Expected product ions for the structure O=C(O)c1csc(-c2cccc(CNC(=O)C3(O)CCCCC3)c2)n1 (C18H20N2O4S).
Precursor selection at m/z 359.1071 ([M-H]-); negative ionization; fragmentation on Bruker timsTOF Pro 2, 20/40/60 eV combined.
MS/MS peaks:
mz = 359.108 | abundance = 11.9; mz = 315.118 | abundance = 100.0; mz = 275.098 | abundance = 4.1; mz = 257.130 | abundance = 17.4; mz = 189.049 | abundance = 2.7; mz = 174.038 | abundance = 2.5; mz = 102.035 | abundance = 19.0; mz = 97.066 | abundance = 5.9
Ion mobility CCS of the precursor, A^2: 183.4
